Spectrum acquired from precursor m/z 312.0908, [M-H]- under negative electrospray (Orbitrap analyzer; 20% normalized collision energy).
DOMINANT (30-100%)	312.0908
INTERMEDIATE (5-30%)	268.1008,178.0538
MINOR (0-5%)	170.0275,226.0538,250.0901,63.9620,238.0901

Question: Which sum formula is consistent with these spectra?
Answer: C14H19NO5S
Question: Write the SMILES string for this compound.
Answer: N(CCC1CCCO1)S(=O)(=O)Cc1ccc(C(=O)O)cc1
Question: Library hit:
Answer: 4-[2-(oxolan-2-yl)ethylsulfamoylmethyl]benzoic acid
